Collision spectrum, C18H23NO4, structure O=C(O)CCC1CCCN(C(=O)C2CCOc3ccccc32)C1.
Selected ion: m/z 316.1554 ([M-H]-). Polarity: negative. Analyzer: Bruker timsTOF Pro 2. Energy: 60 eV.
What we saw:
131.0505 / 100% "C9H7O-"
133.0653 / 74% "C9H9O-"
159.0448 / 39% "C10H7O2-"
156.1026 / 27% "C8H14NO2-"
130.0420 / 21% "C9H6O-"
117.0345 / 7% "C8H5O-"
106.0424 / 7% "C7H6O-"
115.0546 / 6% "C9H7-"
103.0553 / 4% "C8H7-"
107.0506 / 4% "C7H7O-"
